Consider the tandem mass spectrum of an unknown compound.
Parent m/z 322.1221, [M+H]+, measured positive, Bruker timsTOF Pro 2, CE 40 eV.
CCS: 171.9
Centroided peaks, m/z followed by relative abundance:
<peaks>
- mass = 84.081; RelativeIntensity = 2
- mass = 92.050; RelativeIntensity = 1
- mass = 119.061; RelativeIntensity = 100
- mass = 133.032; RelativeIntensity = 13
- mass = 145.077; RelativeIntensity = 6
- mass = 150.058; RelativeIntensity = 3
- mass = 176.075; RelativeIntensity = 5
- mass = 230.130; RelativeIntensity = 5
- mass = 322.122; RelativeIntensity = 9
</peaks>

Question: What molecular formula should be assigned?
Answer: C15H19N3O3S
Question: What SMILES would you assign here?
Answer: CC(C(=O)NCC1CCS(=O)(=O)C1)n1cnc2ccccc21
